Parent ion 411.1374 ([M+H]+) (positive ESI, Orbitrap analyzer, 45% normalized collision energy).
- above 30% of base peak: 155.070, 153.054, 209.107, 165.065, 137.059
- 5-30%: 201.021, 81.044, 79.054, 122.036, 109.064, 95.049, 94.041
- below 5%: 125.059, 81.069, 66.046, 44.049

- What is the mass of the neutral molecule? 410.1300
- Identify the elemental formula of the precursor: C22H23N2O4S+
- Note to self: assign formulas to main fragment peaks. 209.107 C14H13N2+, 201.021 C8H9O4S+, 137.059 C8H9O2+
- Fragment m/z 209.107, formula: C14H13N2+
- From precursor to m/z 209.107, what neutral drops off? C8H10O4S
- Molecular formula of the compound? C22H22N2O4S
- Double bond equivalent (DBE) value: 13
- Which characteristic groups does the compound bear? methoxy, sulfonamide, benzene ring
- Molecular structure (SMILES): COc1ccc(S(=O)(=O)N2CCN=C2Cc2cccc3ccccc23)cc1OC
